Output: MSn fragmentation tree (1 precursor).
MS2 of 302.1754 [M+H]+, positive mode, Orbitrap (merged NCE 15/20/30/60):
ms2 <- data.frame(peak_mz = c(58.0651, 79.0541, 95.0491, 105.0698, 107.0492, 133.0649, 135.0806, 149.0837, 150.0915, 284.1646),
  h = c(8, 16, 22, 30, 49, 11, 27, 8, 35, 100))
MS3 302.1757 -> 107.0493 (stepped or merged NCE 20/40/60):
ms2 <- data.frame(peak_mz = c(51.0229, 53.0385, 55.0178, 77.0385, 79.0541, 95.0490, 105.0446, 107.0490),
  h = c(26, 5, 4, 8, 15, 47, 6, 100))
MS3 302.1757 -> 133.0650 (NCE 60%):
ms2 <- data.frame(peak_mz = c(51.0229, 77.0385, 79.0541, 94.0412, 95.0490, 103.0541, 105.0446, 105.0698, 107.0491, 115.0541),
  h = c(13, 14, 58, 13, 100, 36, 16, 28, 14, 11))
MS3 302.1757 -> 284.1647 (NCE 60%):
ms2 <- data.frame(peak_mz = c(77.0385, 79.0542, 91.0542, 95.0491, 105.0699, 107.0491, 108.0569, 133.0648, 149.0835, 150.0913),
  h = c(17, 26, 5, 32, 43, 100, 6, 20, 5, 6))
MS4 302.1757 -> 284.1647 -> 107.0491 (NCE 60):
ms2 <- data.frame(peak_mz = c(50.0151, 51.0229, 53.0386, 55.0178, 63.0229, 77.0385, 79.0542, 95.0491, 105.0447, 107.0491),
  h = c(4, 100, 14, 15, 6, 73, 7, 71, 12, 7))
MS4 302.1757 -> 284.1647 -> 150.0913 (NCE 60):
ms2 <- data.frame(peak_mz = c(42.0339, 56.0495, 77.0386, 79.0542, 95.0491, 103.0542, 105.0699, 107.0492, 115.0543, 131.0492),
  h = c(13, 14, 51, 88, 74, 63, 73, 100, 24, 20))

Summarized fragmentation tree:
C18H24NO3+ -(C11H17NO2)-> C7H7O+
C18H24NO3+ -(C9H15NO2)-> C9H9O+
C18H24NO3+ -(H2O)-> C18H22NO2+ -(C11H15NO)-> C7H7O+
C18H24NO3+ -(H2O)-> C18H22NO2+ -(C9H10O)-> C9H12NO+
Neutral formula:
C18H23NO3
Compound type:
Benzene and substituted derivatives / Phenylpropanes
Top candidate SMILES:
CC(COc1ccccc1)NC(C)C(O)c1ccc(O)cc1
Title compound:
isoxsuprine
